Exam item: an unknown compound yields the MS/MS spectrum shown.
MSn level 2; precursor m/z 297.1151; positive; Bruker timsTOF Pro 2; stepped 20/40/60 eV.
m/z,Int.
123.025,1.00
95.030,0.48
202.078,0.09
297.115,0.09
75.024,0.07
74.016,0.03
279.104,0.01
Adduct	[M+H]+
Precursor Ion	C16H14FN4O+
Fragments	202.078 C11H9FN3+, 123.025 C7H4FO+, 95.030 C6H4F+
Formula	C16H13FN4O
Rdbe	12
Groups	amide; benzene ring; pyridine; pyrazole; aryl fluoride
Smiles	Cc1cc(NC(=O)c2ccc(F)cc2)n(-c2ccccn2)n1
